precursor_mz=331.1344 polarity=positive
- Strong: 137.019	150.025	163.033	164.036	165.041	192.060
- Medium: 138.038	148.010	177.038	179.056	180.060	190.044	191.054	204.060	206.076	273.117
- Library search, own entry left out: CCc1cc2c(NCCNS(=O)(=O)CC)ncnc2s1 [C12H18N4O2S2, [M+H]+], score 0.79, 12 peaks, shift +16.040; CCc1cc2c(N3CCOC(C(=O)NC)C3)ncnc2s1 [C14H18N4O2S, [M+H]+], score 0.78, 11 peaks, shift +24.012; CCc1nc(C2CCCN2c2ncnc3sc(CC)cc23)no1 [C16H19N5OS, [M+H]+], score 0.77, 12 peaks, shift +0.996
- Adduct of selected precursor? [M+H]+
- State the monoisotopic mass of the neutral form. 330.1263
- Composition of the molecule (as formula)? C15H18N6OS
- Identify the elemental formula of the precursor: C15H19N6OS+
- Give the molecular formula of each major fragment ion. 192.060 C9H10N3S+, 163.033 C8H7N2S+, 150.025 C7H6N2S+
- Suggested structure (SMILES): CCc1cc2c(N3CCC(c4nc(=O)[nH][nH]4)CC3)ncnc2s1
- Which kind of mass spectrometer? Bruker timsTOF Pro 2
- Which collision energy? 60 eV
- Collision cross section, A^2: 179.7
